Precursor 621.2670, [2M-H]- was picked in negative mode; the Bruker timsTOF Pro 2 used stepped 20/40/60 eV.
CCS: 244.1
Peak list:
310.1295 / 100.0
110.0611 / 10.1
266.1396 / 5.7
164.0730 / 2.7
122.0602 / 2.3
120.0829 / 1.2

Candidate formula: C15H21NO6. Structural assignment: Cc1oc(CNC(=O)CCOCC2CCCO2)cc1C(=O)O.
